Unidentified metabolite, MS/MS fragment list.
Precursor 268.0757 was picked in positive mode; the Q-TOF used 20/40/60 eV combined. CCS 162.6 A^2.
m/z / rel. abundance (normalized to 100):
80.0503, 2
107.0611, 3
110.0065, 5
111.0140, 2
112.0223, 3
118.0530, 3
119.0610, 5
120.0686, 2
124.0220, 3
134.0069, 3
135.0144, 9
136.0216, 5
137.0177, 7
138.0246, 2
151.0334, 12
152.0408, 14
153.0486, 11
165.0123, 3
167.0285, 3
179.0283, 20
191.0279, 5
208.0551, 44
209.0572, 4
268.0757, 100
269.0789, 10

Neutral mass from [M+H]+: 268.0757 - 1.0073 = 267.0684 Da.
10 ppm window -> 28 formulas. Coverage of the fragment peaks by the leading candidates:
C11H13N3O3S +2.5 ppm, 93%
C10H15ClFNO4 +4.0 ppm, 69%
C9H15FNO5P +4.6 ppm, 71%
C8H11F2N3O5 +6.5 ppm, 64%
C9H10FN7S -6.8 ppm, 54%
With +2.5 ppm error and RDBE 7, C11H13N3O3S fits the fragments better than the alternatives.
Formulas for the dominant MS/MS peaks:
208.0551 C9H10N3OS+, loss of C2H4O2
179.0283 C8H7N2OS+, loss of C3H7NO2
153.0486 C7H9N2S+, loss of C4H5NO3
152.0408 C7H8N2S+, loss of C4H6NO3
151.0334 C7H7N2S+, loss of C4H7NO3
Bond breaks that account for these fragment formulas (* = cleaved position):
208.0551 *CNC(=O)c1cc2c(C)nn(C)c2s1
179.0283 *C(=O)c1cc2c(C)nn(C)c2s1
153.0486 *c1cc2c(C)nn(C)c2s1
152.0408 *c1cc2c(C)nn(C)c2s1
So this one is methyl 2-({1,3-dimethyl-1H-thieno[2,3-c]pyrazol-5-yl}formamido)acetate, C11H13N3O3S, with SMILES COC(=O)CNC(=O)c1cc2c(C)nn(C)c2s1.
